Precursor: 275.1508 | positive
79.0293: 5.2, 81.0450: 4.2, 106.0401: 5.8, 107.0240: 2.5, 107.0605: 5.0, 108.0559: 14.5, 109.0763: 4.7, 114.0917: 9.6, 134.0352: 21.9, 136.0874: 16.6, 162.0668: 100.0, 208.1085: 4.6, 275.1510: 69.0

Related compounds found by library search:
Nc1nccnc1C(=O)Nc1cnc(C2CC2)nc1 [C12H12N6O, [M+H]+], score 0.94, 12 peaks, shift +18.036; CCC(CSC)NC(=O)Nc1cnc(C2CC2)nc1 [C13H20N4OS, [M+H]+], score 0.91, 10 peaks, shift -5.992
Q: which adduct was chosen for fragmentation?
[M+H]+
What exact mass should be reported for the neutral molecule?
274.1430
Proposed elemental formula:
C14H18N4O2
Deduce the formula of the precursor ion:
C14H19N4O2+
What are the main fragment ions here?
162.0668 C8H8N3O+; 136.0874 C7H10N3+; 134.0352 C6H4N3O+
Note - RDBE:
8
Structural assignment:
O=C(Nc1cnc(C2CC2)nc1)NC1CC2CCC1O2
MS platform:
Bruker timsTOF Pro 2
Collision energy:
stepped 20/40/60 eV
Collision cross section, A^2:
166.6
